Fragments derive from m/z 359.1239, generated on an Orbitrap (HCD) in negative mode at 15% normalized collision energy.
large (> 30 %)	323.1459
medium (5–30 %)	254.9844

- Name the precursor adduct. [M+Cl]-
- Write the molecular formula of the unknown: C13H20N6O4
- Neutral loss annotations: ClH (hydrogen chloride) to 323.1459
- Elucidated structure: C(=O)(OCCOCn1cnc2c(=O)nc(N)[nH]c21)C(N)C(C)C
- Identify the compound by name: Valacyclovir
